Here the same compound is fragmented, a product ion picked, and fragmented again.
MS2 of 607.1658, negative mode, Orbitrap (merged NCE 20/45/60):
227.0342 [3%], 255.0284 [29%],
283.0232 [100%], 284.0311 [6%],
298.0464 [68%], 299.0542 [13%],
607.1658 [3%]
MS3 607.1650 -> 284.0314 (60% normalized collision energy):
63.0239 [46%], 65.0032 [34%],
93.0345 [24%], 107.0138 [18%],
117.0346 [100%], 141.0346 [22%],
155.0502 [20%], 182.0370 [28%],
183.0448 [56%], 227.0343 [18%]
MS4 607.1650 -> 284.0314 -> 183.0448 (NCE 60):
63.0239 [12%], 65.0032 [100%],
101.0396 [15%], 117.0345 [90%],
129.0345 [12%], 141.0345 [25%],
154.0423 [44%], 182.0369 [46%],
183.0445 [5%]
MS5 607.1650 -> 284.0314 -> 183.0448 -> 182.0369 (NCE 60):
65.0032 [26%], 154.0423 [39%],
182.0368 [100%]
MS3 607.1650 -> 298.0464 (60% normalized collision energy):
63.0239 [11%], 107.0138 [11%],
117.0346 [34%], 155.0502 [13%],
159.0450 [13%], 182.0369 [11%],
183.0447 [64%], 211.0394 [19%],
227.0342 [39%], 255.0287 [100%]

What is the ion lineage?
C28H31O15- -(C13H23O9)-> C15H8O6-
C28H31O15- -(C12H21O9)-> C16H10O6-
- Ion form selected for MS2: [M-H]-
- Best-fit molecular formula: C28H32O15
- Assign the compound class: Phenylpropanoids and polyketides > Flavonoids > Flavonoid glycosides
- Proposed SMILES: COc1ccc(-c2oc3cc(OC4OC(C)C(O)C(O)C4O)cc(O)c3c(=O)c2OC2OC(CO)C(O)C(O)C2O)cc1
- What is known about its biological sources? Asplenium bulbiferum
